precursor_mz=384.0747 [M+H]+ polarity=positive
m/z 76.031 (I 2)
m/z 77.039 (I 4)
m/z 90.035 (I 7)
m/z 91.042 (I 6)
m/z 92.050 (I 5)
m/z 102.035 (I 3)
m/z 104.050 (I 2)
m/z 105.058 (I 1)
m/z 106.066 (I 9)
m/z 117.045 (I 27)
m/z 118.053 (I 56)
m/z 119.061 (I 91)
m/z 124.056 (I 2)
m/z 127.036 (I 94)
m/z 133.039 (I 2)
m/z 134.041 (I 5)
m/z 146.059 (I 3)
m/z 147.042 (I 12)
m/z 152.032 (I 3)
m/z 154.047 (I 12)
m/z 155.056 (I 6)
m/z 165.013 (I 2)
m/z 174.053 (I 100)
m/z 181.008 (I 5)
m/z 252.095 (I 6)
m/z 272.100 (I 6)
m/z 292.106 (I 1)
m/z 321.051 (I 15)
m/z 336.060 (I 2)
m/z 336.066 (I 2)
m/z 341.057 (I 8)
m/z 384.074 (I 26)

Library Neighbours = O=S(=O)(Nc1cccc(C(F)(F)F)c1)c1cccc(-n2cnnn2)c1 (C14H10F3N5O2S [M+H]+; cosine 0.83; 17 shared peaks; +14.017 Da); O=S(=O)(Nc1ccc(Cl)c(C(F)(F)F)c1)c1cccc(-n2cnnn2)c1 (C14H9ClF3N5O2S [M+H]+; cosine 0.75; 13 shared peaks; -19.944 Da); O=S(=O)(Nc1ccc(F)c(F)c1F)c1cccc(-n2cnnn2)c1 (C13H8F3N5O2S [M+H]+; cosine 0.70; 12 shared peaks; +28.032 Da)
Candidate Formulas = C15H12F3N5O2S (+2.7 ppm), C12H11ClFN9O3 (+4.4 ppm), C12H19ClFN5O2S2 (+5.6 ppm), C9H15Cl2F4N7O (+6.0 ppm); 167 CHNOPSFCl formulas within 10 ppm
Formula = C15H12F3N5O2S
Precursor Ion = C15H13F3N5O2S+
Rdbe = 11
Groups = aniline nitrogen, sulfonamide, benzene ring, trifluoromethyl
Smiles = Cc1ccc(NS(=O)(=O)c2cccc(-n3cnnn3)c2)cc1C(F)(F)F
Instrument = Bruker timsTOF Pro 2
Collision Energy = stepped 20/40/60 eV
Ccs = 180.5
